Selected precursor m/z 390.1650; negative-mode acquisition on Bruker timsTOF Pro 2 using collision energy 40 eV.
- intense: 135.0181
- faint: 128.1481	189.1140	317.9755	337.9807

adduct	[M+HCOO]-
formula	C16H22F3N3O2
fragments	135.0181 C4H2F3N2-
smiles	O=C(N1CCCC(n2ccc(C(F)(F)F)n2)C1)C1(O)CCCCC1
name	1-{3-[3-(trifluoromethyl)-1H-pyrazol-1-yl]piperidine-1-carbonyl}cyclohexan-1-ol
